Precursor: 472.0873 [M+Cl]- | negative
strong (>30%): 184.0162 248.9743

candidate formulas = C20H24ClN3O4S (+0.7 ppm), C19H22ClFN5O2P (-1.1 ppm), C24H18F3N3S (+1.2 ppm), C23H20ClF4NO (+2.2 ppm); 122 CHNOPSFCl formulas within 5 ppm
formula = C20H24ClN3O4S
fragments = 184.0162 C8H7ClNO2-
smiles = C(CS(=O)(=O)N1CCN(c2ccccc2)CC1)NC(=O)COc1ccc(Cl)cc1
instrument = Orbitrap ID-X
collision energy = NCE 20%
